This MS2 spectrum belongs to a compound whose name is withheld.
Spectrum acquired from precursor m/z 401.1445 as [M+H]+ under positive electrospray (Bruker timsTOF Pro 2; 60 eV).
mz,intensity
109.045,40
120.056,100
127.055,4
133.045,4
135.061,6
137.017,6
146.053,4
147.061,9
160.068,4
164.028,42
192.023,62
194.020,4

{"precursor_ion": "C20H22FN4O2S+", "formula": "C20H21FN4O2S", "rdbe": "12", "groups": "amide, benzene ring, pyrazole, thiazole, aryl fluoride", "smiles": "Cn1cc(-c2nc(C(=O)NCC3(c4cccc(F)c4)CCOCC3)cs2)cn1", "name": "N-{[4-(3-fluorophenyl)oxan-4-yl]methyl}-2-(1-methyl-1H-pyrazol-4-yl)-1,3-thiazole-4-carboxamide"}
